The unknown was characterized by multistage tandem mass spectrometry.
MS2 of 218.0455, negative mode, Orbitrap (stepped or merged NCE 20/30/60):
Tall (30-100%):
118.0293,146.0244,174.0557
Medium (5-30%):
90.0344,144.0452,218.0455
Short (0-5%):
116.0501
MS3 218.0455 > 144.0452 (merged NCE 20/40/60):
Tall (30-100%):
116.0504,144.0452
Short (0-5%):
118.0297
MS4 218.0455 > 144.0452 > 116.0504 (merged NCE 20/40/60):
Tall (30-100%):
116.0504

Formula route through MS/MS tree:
C11H8NO4- -(C2H2O3)-> C9H6NO- -(CO)-> C8H6N-
Q: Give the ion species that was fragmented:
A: [M-H]-
Q: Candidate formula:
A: C11H9NO4
Q: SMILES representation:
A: O=C(O)c1cc2cc3c(cc2[nH]1)OCCO3
